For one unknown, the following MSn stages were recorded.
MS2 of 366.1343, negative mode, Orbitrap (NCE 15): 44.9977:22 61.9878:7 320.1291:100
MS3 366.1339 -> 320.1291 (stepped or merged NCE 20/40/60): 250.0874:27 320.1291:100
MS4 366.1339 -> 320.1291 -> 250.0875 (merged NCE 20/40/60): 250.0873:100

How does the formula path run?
C21H20NO5- -(CH2O2)-> C20H18NO3- -(C4H6O)-> C16H12NO2-
How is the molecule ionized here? [M+HCOO]-. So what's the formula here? C20H19NO3. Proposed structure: Cc1c(C(=O)c2ccccc2)oc2cc(NC(=O)C(C)C)ccc12.
